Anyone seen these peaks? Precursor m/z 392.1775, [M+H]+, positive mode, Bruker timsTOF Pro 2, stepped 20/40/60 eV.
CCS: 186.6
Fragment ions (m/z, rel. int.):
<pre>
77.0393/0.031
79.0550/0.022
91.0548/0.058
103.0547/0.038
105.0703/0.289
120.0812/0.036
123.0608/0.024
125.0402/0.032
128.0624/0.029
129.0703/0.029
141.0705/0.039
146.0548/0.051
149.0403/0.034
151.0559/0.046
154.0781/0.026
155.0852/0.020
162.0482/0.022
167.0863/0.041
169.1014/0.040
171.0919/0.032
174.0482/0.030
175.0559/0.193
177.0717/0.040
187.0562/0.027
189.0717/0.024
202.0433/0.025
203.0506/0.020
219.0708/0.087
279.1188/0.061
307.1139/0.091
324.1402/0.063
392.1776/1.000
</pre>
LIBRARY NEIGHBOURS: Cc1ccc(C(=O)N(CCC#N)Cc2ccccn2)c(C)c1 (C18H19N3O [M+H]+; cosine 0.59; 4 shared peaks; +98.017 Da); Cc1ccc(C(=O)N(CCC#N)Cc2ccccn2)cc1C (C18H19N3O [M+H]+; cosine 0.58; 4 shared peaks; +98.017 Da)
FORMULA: C23H22FN3O2
FRAGMENTS: 324.1402 C20H19FNO2+; 307.1139 C20H16FO2+; 219.0708 C12H10FNO2+; 175.0559 C11H8FO+; 105.0703 C8H9+
DIAGNOSTIC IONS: 91.0548 = benzyl/tropylium
RDBE: 14
SMILES: O=C(NCc1cccc(Cn2ccnc2)c1)C1CC12CCOc1ccc(F)cc12
